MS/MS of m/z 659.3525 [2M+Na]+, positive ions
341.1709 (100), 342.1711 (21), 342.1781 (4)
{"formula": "C15H22N6O2", "precursor_ion": "C30H44N12NaO4+", "rdbe": "8", "instrument": "Bruker timsTOF Pro 2", "collision_energy": "20/40/60 eV combined", "ccs": "237.0"}
